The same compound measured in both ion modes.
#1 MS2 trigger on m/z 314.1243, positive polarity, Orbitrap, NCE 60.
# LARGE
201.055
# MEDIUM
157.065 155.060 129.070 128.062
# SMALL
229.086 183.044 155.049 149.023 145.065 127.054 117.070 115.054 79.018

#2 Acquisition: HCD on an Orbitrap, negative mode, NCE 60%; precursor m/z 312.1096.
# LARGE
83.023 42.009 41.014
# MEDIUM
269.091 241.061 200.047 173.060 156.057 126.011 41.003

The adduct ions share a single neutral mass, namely 313.1170 from 314.1243 as [M+H]+, 313.1169 from 312.1096 as [M-H]-.
Write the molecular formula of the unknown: C15H15N5O3. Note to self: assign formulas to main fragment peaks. from the [M+H]+ precursor, 201.055 C12H9O3+; 157.065 C11H9O+; 145.065 C10H9O+; 129.070 C10H9+; 128.062 C10H8+. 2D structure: CCOC(=O)c1ccc(-c2ccc(CNc3nn[nH]n3)o2)cc1.
